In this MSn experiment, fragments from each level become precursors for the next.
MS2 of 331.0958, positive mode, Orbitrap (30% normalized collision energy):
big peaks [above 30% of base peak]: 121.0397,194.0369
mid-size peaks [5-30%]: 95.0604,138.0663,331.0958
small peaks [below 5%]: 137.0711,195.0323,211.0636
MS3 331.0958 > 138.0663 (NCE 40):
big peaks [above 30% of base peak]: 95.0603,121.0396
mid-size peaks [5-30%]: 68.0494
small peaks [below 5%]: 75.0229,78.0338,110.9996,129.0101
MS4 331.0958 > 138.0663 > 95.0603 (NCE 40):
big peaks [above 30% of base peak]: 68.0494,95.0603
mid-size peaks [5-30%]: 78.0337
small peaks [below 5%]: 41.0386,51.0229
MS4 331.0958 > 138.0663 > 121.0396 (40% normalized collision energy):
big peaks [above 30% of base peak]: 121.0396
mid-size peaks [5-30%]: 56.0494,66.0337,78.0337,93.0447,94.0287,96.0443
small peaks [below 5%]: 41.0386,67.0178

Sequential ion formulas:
C16H16ClN4O2+ -(C10H8ClNO)-> C6H8N3O+ -(CHNO)-> C5H7N2+
C16H16ClN4O2+ -(C10H8ClNO)-> C6H8N3O+ -(H3N)-> C6H5N2O+
Adduct	[M+H]+
Formula	C16H15ClN4O2
Smiles	O=C(Nc1cccnc1)NC1CC(=O)N(c2ccc(Cl)cc2)C1
